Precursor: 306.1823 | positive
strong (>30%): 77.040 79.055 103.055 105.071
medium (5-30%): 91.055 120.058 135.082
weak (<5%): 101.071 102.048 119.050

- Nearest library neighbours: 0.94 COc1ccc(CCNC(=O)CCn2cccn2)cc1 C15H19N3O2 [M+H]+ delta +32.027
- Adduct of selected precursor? [M+H]+
- Mass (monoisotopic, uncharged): 305.1739
- Assigned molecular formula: C16H23N3O3
- Parent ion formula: C16H24N3O3+
- Which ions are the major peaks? 105.071 C8H9+; 103.055 C8H7+; 77.040 C6H5+
- Indicative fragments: 91.055 = benzyl/tropylium; 77.040 = phenyl
- In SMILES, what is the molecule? C(C)(c1ccccc1OC)N(C)CC(=O)N1CCNC(=O)C1
- Instrument: Bruker timsTOF Pro 2
- Which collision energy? 60 eV
- CCS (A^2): 171.8
